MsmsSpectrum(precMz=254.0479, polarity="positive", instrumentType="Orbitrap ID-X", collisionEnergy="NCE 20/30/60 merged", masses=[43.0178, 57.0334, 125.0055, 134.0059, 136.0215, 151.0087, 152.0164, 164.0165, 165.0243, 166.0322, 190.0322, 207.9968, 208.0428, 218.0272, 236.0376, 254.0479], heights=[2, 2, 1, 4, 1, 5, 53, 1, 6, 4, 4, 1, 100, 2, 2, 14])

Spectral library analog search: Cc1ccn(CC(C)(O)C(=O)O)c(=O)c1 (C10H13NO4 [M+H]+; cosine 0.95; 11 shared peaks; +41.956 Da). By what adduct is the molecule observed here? [M+H]+. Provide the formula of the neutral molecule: C11H11NO4S. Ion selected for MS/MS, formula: C11H12NO4S+. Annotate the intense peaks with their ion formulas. 208.0428 C10H10NO2S+; 190.0322 C10H8NOS+; 166.0322 C8H8NOS+; 165.0243 C8H7NOS+; 152.0164 C7H6NOS+; 151.0087 C7H5NOS+; 134.0059 C7H4NS+. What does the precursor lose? CH2O2 (formic acid (or H2O + CO)) to 208.0428. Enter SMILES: CC(O)(Cn1ccc2sccc2c1=O)C(=O)O.
